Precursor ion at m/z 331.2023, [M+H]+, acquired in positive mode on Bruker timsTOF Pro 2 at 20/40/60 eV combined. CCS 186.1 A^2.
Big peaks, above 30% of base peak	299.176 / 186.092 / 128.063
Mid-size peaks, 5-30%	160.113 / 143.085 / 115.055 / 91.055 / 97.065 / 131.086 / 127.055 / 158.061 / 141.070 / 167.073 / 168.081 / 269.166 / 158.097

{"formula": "C19H26N2O3", "smiles": "COC1(CNC(=O)N2CCC=C(c3ccccc3)C2)CCOCC1", "name": "N-[(4-methoxyoxan-4-yl)methyl]-5-phenyl-1,2,3,6-tetrahydropyridine-1-carboxamide"}
